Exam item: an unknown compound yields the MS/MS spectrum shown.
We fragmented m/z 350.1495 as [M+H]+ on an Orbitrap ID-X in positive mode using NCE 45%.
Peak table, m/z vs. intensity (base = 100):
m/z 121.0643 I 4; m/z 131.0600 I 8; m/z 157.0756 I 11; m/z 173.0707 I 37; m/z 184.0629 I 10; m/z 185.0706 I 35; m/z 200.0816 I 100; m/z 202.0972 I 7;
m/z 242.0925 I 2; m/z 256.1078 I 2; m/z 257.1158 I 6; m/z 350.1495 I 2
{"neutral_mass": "349.1426", "precursor_ion": "C20H20N3O3+", "fragments": "202.0972 C11H12N3O+, 200.0816 C11H10N3O+, 185.0706 C11H9N2O+, 184.0629 C11H8N2O+, 173.0707 C10H9N2O+, 157.0756 C10H9N2+, 131.0600 C8H7N2+, 121.0643 C8H9O+", "formula": "C20H19N3O3", "rdbe": "13", "groups": "amide; benzene ring; pyridine; pyrimidine", "smiles": "CC(Oc1ccccc1)C(=O)N1CCc2nc3ccccn3c(=O)c2C1"}
